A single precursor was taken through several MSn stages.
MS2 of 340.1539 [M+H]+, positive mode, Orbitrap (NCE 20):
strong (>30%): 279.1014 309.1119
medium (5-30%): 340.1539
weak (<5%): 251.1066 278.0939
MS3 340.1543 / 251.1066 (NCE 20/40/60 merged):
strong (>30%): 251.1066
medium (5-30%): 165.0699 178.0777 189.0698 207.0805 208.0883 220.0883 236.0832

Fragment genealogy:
C20H22NO4+, minus C3H7NO2 gives C17H15O2+
FORMULA: C20H21NO4
SMILES: c12c3c(cc4c1C(Cc1cc(OC)c(OC)cc1-2)N(C)CC4)OCO3
NAME: L-dicentrine
REPORTED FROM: Stephania pierrei, Stephania abyssinica, Ocotea leucoxylon, Lindera megaphylla and 23 more
